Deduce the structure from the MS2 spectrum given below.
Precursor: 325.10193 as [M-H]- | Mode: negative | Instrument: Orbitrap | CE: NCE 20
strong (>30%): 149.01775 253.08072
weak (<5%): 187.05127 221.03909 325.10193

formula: C18H18N2O2S
smiles: O=C(O)CCn1c(SCCc2ccccc2)nc2ccccc21
